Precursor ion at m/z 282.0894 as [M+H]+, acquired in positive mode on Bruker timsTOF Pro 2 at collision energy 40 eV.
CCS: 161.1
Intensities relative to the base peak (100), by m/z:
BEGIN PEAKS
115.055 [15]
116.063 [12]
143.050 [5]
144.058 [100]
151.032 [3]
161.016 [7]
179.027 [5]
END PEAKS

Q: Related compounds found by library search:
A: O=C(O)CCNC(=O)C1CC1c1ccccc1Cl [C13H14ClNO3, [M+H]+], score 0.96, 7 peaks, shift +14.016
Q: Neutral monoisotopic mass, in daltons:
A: 281.0819
Q: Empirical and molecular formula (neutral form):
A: C14H16ClNO3
Q: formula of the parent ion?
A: C14H17ClNO3+
Q: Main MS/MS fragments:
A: 161.016 C10H6Cl+, 116.063 C9H8+, 115.055 C9H7+
Q: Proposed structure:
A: CC(CNC(=O)C1CC1c1ccccc1Cl)C(=O)O
